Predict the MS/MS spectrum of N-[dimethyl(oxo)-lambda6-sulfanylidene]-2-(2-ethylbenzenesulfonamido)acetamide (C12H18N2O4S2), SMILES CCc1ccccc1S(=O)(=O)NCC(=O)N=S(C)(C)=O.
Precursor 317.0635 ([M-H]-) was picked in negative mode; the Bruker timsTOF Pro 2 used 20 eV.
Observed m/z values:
{"data": {"169.0329": 94, "184.0439": 5, "224.0382": 4, "240.0706": 32, "241.0663": 23, "317.0642": 100}}
